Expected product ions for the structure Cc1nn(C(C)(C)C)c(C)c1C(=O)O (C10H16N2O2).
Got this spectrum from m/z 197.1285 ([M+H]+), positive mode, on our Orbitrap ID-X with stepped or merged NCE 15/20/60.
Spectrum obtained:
42.0337:3 56.0492:13 57.0697:11 97.0757:20 123.0550:4 141.0658:100 197.1285:8
